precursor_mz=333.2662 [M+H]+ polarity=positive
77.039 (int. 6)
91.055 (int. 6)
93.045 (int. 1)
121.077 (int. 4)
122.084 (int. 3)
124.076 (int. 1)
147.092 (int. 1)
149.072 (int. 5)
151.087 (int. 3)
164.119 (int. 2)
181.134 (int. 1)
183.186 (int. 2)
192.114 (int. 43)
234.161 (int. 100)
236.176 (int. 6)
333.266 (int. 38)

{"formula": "C19H32N4O", "fragments": "236.176 C13H22N3O+, 234.161 C13H20N3O+, 192.114 C10H14N3O+", "smiles": "CCCN(CCN1CCCCCC1)C(=O)c1cc(CC)nnc1C", "name": "N-[2-(azepan-1-yl)ethyl]-6-ethyl-3-methyl-N-propylpyridazine-4-carboxamide", "instrument": "Bruker timsTOF Pro 2", "collision_energy": "stepped 20/40/60 eV", "ccs": "188.1"}
